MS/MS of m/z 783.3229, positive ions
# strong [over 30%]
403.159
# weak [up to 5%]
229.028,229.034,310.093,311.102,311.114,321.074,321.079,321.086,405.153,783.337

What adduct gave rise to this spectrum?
[2M+Na]+
Theoretical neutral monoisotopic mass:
380.1671
Formula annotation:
C21H24N4OS
What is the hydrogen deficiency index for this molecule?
12
What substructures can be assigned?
methoxy, thioether, benzene ring, pyridine
Elucidated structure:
COc1ccc(-c2nnc(SCc3cccnc3)n2C2CCCCC2)cc1
MS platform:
Bruker timsTOF Pro 2
CE:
stepped 20/40/60 eV
CCS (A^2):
284.7
